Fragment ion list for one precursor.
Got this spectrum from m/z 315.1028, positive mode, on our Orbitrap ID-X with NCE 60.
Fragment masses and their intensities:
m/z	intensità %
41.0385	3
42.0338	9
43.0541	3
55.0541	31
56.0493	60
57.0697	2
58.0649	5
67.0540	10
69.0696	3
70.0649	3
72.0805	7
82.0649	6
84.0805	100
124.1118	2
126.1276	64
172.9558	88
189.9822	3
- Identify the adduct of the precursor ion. [M+H]+
- MolecularFormula: C15H20Cl2N2O
- Molecular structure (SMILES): CC(C)N1CCC(NC(=O)c2c(Cl)cccc2Cl)CC1
